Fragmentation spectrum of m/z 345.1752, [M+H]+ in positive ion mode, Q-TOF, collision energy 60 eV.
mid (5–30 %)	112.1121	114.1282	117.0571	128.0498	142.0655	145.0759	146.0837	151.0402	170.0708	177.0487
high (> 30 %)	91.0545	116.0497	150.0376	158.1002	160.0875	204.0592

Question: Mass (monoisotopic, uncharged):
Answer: 344.1671
Question: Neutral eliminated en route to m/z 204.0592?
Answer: C8H15NO
Question: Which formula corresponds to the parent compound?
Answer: C18H24N4OS
Question: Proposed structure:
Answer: CC1CC(C)CN(C(=O)CSc2nncn2-c2ccccc2C)C1
Question: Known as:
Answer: 1-(3,5-dimethylpiperidin-1-yl)-2-{[4-(2-methylphenyl)-4H-1,2,4-triazol-3-yl]sulfanyl}ethan-1-one
